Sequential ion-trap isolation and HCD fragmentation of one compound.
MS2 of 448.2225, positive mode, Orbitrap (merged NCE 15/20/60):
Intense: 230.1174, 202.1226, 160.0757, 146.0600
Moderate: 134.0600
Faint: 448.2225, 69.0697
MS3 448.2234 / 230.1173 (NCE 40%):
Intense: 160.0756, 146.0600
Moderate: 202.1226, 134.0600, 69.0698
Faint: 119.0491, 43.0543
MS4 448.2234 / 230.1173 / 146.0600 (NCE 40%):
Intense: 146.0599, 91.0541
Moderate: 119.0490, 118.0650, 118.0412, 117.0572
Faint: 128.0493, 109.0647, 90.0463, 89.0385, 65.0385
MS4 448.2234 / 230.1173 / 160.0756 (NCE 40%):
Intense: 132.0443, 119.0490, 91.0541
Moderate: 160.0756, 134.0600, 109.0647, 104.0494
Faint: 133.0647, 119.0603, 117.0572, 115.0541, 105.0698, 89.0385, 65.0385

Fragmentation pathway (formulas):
C26H30N3O4+, minus C12H14N2O2 gives C14H16NO2+, minus C5H8O gives C9H8NO+
C26H30N3O4+, minus C12H14N2O2 gives C14H16NO2+, minus C4H6O gives C10H10NO+
Q: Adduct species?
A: [M+H]+
Q: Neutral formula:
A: C26H29N3O4
Q: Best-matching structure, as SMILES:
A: COC(=O)C(Cc1c[nH]c2ccccc12)NC(=O)C(CC(C)C)N1Cc2ccccc2C1=O
Q: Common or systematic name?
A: EiM08-03966
